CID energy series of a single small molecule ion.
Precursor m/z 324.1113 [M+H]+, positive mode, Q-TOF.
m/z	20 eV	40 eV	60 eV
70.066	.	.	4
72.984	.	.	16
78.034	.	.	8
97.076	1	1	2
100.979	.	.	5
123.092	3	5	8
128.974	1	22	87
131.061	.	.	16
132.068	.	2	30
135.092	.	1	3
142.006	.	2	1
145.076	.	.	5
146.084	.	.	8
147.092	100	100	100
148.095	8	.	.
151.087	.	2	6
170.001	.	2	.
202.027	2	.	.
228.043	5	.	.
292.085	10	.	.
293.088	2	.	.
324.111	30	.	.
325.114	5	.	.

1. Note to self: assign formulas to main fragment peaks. 147.092 C9H11N2+; 132.068 C8H8N2+; 131.061 C8H7N2+; 128.974 C5H2ClO2+; 72.984 C3H2Cl+
2. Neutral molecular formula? C15H18ClN3O3
3. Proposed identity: 2-[(2S,4R)-1-(5-chlorofuran-2-carbonyl)-4-methoxypyrrolidin-2-yl]-4,5-dimethyl-1H-imidazole
4. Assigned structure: c1cc(Cl)oc1C(=O)N1CC(OC)CC1c1nc(C)c(C)[nH]1
